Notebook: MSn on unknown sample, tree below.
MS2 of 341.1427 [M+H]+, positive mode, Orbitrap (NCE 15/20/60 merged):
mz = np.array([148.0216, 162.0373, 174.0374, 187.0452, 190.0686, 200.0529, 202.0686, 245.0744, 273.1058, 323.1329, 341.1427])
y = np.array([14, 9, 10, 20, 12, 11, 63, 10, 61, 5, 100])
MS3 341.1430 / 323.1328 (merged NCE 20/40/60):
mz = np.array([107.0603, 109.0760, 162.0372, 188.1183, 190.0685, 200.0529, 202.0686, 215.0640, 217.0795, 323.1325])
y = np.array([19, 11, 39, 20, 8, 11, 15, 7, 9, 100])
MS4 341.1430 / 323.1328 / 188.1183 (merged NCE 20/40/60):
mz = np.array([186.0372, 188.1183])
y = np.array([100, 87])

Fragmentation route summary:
C18H21N4OS+, minus H2O gives C18H19N4S+, minus C7H5NS gives C11H14N3+
formula	C18H20N4OS
smiles	O=C(CCn1ccnc1)N1CCCC(c2nc3ccccc3s2)C1
name	1-[3-(1,3-benzothiazol-2-yl)piperidin-1-yl]-3-(1H-imidazol-1-yl)propan-1-one
